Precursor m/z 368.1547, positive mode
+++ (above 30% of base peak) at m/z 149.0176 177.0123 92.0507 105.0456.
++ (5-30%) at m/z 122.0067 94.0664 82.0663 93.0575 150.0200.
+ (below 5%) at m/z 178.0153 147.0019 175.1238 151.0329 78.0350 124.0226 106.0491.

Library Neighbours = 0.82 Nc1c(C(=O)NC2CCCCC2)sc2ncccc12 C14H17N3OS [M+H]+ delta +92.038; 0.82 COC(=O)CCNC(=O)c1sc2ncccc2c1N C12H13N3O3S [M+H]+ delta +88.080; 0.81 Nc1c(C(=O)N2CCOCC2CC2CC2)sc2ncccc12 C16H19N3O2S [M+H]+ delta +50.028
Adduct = [M+H]+
Candidate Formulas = C19H21N5OS (+2.0 ppm), C18H26ClN3OS (-3.0 ppm), C17H23FN3O3P (+3.6 ppm), C15H24ClF6N (-7.4 ppm); 75 CHNOPSFCl formulas within 10 ppm
Formula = C19H21N5OS
Fragments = 177.0123 C8H5N2OS+; 149.0176 C7H5N2S+; 105.0456 C6H5N2+; 94.0664 C6H8N+; 92.0507 C6H6N+
Groups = amide; tertiary amine; pyridine; piperidine; thiophene
Smiles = C1(NC(=O)c2sc3ncccc3c2N)CCN(Cc2cccnc2)CC1
Instrument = Bruker timsTOF Pro 2
Collision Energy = 60 eV
Ccs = 189.5
